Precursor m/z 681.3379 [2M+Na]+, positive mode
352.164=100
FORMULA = C18H23N3O3
FRAGMENTS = 352.164 C18H23N3NaO3+
INSTRUMENT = Bruker timsTOF Pro 2
COLLISION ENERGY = 40 eV
CCS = 272.2
